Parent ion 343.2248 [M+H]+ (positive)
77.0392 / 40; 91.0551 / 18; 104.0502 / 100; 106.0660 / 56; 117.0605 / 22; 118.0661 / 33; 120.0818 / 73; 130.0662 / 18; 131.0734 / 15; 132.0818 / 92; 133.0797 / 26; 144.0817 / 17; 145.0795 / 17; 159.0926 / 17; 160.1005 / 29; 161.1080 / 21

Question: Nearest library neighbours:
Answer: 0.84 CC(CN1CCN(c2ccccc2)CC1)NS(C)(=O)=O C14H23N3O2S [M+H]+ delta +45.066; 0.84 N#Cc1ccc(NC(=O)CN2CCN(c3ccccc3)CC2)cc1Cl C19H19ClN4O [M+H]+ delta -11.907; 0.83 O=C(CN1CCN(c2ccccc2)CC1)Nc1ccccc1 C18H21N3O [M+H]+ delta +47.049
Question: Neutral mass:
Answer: 342.2168
Question: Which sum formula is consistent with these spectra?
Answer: C18H26N6O
Question: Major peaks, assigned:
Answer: 132.0818 C9H10N+; 120.0818 C8H10N+; 104.0502 C7H6N+
Question: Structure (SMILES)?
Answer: CC(C(=O)N1CCN(c2ccccc2)CC1)n1nnnc1C(C)(C)C
Question: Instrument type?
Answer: Bruker timsTOF Pro 2
Question: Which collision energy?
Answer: 60 eV
Question: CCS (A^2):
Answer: 179.0
